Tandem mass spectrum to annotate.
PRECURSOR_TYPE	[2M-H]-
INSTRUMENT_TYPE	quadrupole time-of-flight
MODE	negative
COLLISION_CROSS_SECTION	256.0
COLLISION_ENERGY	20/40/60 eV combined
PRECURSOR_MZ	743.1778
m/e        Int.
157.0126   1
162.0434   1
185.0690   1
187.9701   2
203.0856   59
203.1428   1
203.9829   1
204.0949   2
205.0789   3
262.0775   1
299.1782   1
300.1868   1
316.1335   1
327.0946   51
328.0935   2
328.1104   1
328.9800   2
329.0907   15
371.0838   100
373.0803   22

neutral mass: 372.0911
formula: C16H21ClN2O4S
groups: carboxylic acid; tertiary amine; sulfonamide; benzene ring; piperidine; aryl chloride
smiles: C=CCN1CCC(NS(=O)(=O)c2cc(Cl)cc(C(=O)O)c2C)CC1
name: 5-chloro-2-methyl-3-{[1-(prop-2-en-1-yl)piperidin-4-yl]sulfamoyl}benzoic acid
